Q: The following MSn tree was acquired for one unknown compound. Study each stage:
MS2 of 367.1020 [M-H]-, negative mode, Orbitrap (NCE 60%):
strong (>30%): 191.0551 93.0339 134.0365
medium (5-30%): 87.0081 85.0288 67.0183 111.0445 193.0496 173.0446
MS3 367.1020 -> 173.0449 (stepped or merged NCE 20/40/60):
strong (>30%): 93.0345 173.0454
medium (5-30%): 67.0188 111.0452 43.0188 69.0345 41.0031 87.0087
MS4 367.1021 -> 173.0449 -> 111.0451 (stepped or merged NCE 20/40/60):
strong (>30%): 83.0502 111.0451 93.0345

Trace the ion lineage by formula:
C17H19O9- -(C10H10O4)-> C7H9O5- -(CH2O3)-> C6H7O2-
Formula: C17H20O9
Smiles: C1(O)(C(=O)O)CC(O)C(O)C(OC(=O)C=Cc2ccc(O)c(OC)c2)C1
Name: 3-Feruloylquinic acid
Reported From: Coffea canephora, Artemisia annua, among others
